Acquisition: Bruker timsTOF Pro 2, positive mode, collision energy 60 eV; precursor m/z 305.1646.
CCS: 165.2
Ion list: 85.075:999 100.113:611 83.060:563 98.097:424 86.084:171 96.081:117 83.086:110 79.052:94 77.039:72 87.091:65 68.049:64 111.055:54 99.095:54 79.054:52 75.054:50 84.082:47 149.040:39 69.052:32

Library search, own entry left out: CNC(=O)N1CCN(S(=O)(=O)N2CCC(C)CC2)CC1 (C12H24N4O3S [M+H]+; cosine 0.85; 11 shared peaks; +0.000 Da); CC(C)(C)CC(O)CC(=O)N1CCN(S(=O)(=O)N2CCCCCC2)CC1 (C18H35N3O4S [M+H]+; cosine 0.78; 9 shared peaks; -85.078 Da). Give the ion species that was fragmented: [M+H]+. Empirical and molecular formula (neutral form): C12H24N4O3S. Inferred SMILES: CNC(=O)N1CCN(S(=O)(=O)N2CCCCCC2)CC1. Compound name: 4-(azepane-1-sulfonyl)-N-methylpiperazine-1-carboxamide.
